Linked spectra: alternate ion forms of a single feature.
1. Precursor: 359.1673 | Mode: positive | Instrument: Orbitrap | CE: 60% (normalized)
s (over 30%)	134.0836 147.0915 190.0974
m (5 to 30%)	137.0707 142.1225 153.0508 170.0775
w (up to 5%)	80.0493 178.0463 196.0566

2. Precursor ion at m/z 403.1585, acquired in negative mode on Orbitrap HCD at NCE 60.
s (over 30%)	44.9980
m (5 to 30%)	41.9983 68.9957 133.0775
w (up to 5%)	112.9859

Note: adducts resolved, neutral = 358.1600 from 359.1673 as [M+H]+; 358.1603 from 403.1585 as [M+HCOO]-.
formula	C19H20F2N4O
fragments	from the [M+HCOO]- precursor, 133.0775 C8H9N2-, 41.9983 CNO-
smiles	O=C(NCCc1cnc(C2CC2)nc1)N1CCc2c(F)ccc(F)c2C1
